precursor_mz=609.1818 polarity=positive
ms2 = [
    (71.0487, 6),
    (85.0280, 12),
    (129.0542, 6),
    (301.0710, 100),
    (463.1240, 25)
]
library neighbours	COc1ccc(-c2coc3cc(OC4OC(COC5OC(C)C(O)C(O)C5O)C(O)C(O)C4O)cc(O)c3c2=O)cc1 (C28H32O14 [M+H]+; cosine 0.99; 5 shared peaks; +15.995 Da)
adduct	[M+H]+
neutral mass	608.1741
formula	C28H32O15
fragments	463.1240 C22H23O11+; 301.0710 C16H13O6+; 129.0542 C6H9O3+; 85.0280 C4H5O2+; 71.0487 C4H7O+
name	diosmin
smiles	COc1ccc(-c2cc(=O)c3c(O)cc(OC4OC(COC5OC(C)C(O)C(O)C5O)C(O)C(O)C4O)cc3o2)cc1O
instrument	Orbitrap ID-X
collision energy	NCE 20
